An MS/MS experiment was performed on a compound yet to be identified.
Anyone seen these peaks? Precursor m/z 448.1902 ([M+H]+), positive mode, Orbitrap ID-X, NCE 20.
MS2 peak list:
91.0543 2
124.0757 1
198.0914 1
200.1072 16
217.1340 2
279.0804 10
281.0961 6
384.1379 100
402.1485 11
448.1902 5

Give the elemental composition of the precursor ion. C22H30N3O5S+. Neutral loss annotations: C2H6O (ethanol) to 402.1485. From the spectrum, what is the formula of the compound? C22H29N3O5S. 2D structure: CCOC(=O)c1c(C)[nH]c(C)c1S(=O)(=O)N1CCC(C(=O)NCc2ccccc2)CC1. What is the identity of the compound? ETHYL 4-{[4-(BENZYLCARBAMOYL)PIPERIDIN-1-YL]SULFONYL}-2,5-DIMETHYL-1H-PYRROLE-3-CARBOXYLATE.
